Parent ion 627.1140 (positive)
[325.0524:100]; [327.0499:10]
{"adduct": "[2M+Na]+", "formula": "C16H12ClFN2O", "instrument": "Bruker timsTOF Pro 2", "collision_energy": "40 eV", "ccs": "281.7"}
